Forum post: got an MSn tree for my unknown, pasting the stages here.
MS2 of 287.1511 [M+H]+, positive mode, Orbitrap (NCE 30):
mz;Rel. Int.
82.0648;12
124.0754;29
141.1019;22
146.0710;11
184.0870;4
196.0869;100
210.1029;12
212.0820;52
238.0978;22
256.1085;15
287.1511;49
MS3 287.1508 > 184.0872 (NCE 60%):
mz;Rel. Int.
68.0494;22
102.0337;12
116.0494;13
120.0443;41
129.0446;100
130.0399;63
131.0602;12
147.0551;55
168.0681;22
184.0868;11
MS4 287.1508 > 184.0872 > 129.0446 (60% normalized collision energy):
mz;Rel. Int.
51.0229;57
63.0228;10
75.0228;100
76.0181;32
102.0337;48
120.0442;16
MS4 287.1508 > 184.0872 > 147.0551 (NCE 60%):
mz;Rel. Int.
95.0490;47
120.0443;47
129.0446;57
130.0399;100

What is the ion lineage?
C15H19N4O2+ -(C4H9NO2)-> C11H10N3+ -(C3H5N)-> C8H5N2+
Q: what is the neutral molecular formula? C15H18N4O2
Structure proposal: CNC(=O)CC1CN(c2ncc3ccccc3n2)CC1O
Identity: rac-2-[(3R,4S)-4-hydroxy-1-(quinazolin-2-yl)pyrrolidin-3-yl]-N-methylacetamide
